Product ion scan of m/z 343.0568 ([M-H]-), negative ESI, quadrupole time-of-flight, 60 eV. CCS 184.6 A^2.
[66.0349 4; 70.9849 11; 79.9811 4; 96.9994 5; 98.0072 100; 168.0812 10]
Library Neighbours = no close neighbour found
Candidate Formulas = C17H16N2O2S2 (-3.6 ppm), C13H12N8S2 (+4.2 ppm), C16H16Cl2F2N2 (-5.2 ppm); 120 CHNOPSFCl formulas within 10 ppm
Formula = C17H16N2O2S2
Groups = sulfonamide, benzene ring, thiazole
Smiles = C(CNS(=O)(=O)c1ccc(-c2ccccc2)cc1)c1nccs1
Name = N-[2-(1,3-thiazol-2-yl)ethyl]-[1,1'-biphenyl]-4-sulfonamide
